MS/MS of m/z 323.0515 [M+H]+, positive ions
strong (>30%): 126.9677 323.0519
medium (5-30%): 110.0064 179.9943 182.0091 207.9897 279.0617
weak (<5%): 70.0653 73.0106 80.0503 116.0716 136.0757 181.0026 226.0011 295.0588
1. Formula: C14H14N2O3S2
2. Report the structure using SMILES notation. Cc1nc(-c2cccs2)sc1C(=O)N1CCCC1C(=O)O
3. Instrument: Bruker timsTOF Pro 2
4. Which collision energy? 20/40/60 eV combined
5. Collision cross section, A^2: 243.3
